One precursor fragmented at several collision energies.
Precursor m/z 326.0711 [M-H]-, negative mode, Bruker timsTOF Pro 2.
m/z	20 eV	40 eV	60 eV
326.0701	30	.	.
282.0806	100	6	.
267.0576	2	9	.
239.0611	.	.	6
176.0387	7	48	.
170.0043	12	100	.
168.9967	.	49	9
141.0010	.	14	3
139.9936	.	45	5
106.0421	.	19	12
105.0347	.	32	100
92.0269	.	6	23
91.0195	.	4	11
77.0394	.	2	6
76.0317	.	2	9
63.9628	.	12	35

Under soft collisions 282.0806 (C13H16NO4S-) leads; under hard collisions 105.0347 (C7H5O-) leads.
Which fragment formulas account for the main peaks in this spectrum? 282.0806 C13H16NO4S-; 176.0387 C6H10NO3S-; 170.0043 C7H6O3S-; 168.9967 C7H5O3S-; 141.0010 C6H5O2S-; 139.9936 C6H4O2S-; 106.0421 C7H6O-; 105.0347 C7H5O-
State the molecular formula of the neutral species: C14H17NO6S
Annotation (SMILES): COc1cc(C(=O)O)ccc1S(=O)(=O)N(C1CC1)C1COC1
What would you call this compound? 4-[cyclopropyl(oxetan-3-yl)sulfamoyl]-3-methoxybenzoic acid
